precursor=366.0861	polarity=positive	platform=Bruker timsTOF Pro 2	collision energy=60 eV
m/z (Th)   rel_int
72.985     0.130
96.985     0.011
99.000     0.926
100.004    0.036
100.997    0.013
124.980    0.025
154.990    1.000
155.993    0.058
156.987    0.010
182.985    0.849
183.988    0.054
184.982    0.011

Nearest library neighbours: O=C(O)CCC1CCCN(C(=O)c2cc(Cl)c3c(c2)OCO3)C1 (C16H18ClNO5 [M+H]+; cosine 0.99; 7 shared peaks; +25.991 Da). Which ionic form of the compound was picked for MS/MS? [M+H]+. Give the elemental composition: C16H16ClN3O5. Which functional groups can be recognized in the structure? amide, methoxy, benzene ring, pyrrolidine, aryl chloride. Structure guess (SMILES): COC1CC(c2nnc(C)o2)N(C(=O)c2cc(Cl)c3c(c2)OCO3)C1.
